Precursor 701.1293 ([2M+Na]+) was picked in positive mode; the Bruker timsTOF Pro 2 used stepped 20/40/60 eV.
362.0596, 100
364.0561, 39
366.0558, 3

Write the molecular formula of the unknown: C16H18ClNO3S
